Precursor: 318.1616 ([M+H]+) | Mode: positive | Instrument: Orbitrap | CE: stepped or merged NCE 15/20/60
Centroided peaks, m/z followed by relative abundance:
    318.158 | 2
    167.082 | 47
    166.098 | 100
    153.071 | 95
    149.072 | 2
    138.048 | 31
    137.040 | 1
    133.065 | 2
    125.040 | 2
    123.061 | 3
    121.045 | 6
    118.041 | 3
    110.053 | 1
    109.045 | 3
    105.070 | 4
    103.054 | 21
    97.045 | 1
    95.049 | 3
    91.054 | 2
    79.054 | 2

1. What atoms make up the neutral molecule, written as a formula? C17H20FN3O2
2. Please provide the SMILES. c12nc(C(=O)NC(C)c3ccc(OC)c(F)c3)cn1CCCC2
